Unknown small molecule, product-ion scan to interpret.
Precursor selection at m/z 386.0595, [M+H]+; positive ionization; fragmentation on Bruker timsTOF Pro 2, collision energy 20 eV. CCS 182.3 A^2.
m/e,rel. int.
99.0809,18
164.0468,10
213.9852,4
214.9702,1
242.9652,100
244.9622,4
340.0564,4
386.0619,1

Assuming [M+H]+, what neutral mass results? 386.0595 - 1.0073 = 385.0522 Da.
Allowing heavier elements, C16H20BrNO5 fits at -0.7 ppm (RDBE 7).
Explained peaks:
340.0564 C15H19BrNO3+, loss of formic acid (or H2O + CO) (CH2O2)
242.9652 C9H8BrO3+, loss of C7H13NO2
213.9852 C8H9BrNO+, loss of C8H12O4
164.0468 C9H8O3+, loss of C7H13BrNO2
99.0809 C6H11O+, loss of C10H10BrNO4
Fragment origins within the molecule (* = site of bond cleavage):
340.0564 *C(NC(=O)C1OC(C)CC1C)c1ccc(OC)c(Br)c1
242.9652 *C(C(=O)O)c1ccc(OC)c(Br)c1
213.9852 *NC(*)c1ccc(OC)c(Br)c1
164.0468 *c1cc(C(*)C(=O)O)ccc1OC
Solution: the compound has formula C16H20BrNO5 and SMILES COc1ccc(C(NC(=O)C2OC(C)CC2C)C(=O)O)cc1Br.
